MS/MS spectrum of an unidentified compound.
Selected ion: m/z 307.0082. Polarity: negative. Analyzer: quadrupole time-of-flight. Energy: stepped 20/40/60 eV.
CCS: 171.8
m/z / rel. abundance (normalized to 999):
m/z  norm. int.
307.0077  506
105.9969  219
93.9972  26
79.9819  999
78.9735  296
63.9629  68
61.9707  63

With [M-H]- as the ion type, we get M = 307.0082 + 1.0073 = 308.0155.
81 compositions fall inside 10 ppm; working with C11H14Cl2N2O2S (+0.6 ppm; RDBE 5).
Assigned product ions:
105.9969 C2H4NO2S-, loss of C9H9Cl2N
79.9819 H2NO2S-, loss of C11H11Cl2N
78.9735 HNO2S-, loss of C11H12Cl2N
63.9629 O2S-, loss of C11H13Cl2N2
61.9707 NOS-, loss of C11H13Cl2NO
Interpreted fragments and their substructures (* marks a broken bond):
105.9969 *CCS(N)(=O)=O
79.9819 *S(N)(=O)=O
78.9735 *S(N)(=O)=O
Conclusion: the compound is NS(=O)(=O)CCN1CCc2cc(Cl)cc(Cl)c2C1, formula C11H14Cl2N2O2S.
